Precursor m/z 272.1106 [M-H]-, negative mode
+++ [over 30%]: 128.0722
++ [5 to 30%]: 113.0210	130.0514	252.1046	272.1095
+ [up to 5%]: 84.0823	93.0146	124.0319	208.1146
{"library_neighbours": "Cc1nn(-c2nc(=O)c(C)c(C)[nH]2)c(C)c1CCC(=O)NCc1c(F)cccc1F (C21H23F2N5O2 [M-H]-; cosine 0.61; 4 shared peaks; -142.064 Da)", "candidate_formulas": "C13H17F2NO3 (+0.8 ppm), C8H21ClFN5S (-4.2 ppm), C13H20FNO2S (-7.3 ppm), C7H20ClN5O4 (-9.2 ppm), C11H16F5NO (+9.8 ppm); 21 CHNOPSFCl formulas within 10 ppm", "formula": "C13H17F2NO3", "fragments": "130.0514 C5H8NO3-; 128.0722 C6H10NO2-; 113.0210 C6H3F2-", "name": "3-{[(2,6-difluorophenyl)methyl](ethyl)amino}-2-hydroxy-2-methylpropanoic acid", "smiles": "CCN(Cc1c(F)cccc1F)CC(C)(O)C(=O)O", "instrument": "Bruker timsTOF Pro 2", "collision_energy": "20 eV", "ccs": "161.5"}
